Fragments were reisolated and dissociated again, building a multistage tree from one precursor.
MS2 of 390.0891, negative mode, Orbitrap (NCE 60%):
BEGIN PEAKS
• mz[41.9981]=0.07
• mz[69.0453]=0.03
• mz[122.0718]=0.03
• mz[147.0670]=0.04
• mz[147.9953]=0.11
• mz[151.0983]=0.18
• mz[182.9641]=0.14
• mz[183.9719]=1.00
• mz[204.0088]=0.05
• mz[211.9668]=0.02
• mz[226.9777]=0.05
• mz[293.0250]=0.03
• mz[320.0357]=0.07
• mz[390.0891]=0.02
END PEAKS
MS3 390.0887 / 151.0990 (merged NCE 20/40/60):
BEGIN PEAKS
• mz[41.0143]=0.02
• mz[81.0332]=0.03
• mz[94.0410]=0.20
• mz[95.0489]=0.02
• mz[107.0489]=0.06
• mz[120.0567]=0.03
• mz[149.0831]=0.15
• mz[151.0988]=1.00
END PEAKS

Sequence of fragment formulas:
C18H18Cl2N5O-, minus C11H7Cl2NO gives C7H11N4-
Which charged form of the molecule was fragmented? [M-H]-. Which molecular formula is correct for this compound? C18H19Cl2N5O. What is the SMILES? CCn1cnnc1C1CCN(C(=O)c2cc3c(Cl)c(Cl)ccc3[nH]2)CC1.
